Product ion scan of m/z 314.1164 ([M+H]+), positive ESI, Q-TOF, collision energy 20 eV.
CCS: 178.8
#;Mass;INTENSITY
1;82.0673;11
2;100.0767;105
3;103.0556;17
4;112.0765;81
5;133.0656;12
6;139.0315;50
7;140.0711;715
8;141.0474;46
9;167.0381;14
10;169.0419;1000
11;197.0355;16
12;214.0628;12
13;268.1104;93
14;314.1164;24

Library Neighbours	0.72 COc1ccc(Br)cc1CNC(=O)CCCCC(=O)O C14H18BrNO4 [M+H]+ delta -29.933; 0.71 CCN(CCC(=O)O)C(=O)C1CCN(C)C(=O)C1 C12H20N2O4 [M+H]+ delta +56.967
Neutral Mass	313.1081
Candidate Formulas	C13H19N3O4S (-1.6 ppm), C11H13F2N7O2 (-2.4 ppm), C15H20ClNO4 (+3.3 ppm), C9H19N3O9 (-9.6 ppm); 47 CHNOPSFCl formulas within 10 ppm
Formula	C15H20ClNO4
Precursor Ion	C15H21ClNO4+
Fragments	268.1104 C14H19ClNO2+, 169.0419 C9H10ClO+, 140.0711 C7H10NO2+, 112.0765 C6H10NO+, 100.0767 C5H10NO+
Smiles	Cc1cc(OCC(=O)NC(C)CCC(=O)O)cc(C)c1Cl
Name	4-[2-(4-chloro-3,5-dimethylphenoxy)acetamido]pentanoic acid
